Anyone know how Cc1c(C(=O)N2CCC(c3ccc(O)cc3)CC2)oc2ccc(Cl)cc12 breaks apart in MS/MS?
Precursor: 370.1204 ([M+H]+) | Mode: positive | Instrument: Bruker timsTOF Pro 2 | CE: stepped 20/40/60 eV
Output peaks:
193.0059 / 100 (C10H6ClO2+)
370.1210 / 85 (C21H21ClNO3+)
137.0159 / 11 (C8H6Cl+)
107.0497 / 8 (C7H7O+)
102.0467 / 7 (C8H6+)
101.0390 / 4 (C8H5+)
165.0109 / 3 (C9H6ClO+)
149.0159 / 3 (C9H6Cl+)
176.0713 / 3 (C10H10NO2+)
161.0968 / 3 (C11H13O+)
276.0792 / 2 (C15H15ClNO2+)
